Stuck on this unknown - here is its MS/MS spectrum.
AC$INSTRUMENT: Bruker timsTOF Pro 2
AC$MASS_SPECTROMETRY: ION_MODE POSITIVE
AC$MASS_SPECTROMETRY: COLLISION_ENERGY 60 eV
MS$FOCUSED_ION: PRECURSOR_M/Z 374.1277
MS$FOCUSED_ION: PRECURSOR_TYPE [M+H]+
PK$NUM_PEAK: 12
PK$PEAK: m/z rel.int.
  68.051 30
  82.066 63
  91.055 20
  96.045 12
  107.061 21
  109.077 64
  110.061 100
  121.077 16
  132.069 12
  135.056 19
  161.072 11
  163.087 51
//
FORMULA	C19H20ClN3O3
SMILES	CN(C(=O)C1CC(=O)N(CCOc2ccccc2Cl)C1)c1cccnc1
